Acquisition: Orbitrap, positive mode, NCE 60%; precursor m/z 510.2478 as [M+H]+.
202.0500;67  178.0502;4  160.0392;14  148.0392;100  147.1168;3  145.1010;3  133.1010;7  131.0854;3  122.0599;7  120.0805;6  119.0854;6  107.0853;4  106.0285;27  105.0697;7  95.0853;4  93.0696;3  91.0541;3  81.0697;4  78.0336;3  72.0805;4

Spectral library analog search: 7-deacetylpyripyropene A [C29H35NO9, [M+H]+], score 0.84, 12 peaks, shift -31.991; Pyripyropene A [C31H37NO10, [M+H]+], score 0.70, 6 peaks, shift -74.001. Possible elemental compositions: C30H34ClF2N3 (-0.8 ppm), C29H35NO7 (-1.6 ppm), C24H39Cl2F2N3O2 (+3.5 ppm); 113 CHNOPSFCl formulas within 5 ppm. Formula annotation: C29H35NO7. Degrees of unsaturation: 13. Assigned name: Pyripyropene O. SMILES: n1cccc(-c2cc3c(c(=O)o2)CC2C(C)(CCC4C(C)(COC(C)=O)C(OC(C)=O)CCC24C)O3)c1.
